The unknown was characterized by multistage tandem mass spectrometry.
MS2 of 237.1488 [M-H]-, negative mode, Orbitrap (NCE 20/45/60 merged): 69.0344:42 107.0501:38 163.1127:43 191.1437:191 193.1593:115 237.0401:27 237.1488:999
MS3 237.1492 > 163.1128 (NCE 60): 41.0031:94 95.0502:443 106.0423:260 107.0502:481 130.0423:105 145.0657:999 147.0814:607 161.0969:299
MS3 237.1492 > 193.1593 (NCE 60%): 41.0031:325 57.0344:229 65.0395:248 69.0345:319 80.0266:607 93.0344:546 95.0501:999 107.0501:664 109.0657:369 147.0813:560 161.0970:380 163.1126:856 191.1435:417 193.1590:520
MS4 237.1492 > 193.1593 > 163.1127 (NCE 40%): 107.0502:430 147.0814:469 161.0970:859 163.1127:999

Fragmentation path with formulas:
C14H21O3- -(C3H6O2)-> C11H15O-
C14H21O3- -(CO2)-> C13H21O- -(C2H6)-> C11H15O-
FORMULA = C14H22O3
CLASS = Hydroxy acids and derivatives / Beta hydroxy acids and derivatives
SMILES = CC1(C)CCCC2(C)C=C(C(=O)O)C(O)CC12
